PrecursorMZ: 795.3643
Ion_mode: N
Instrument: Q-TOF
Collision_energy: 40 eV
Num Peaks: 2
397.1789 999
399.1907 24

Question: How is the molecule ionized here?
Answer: [2M-H]-
Question: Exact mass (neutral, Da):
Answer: 398.1855
Question: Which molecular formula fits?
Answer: C23H22N6O
Question: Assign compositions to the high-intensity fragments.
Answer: 397.1789 C23H21N6O-
Question: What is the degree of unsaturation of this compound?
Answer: 16
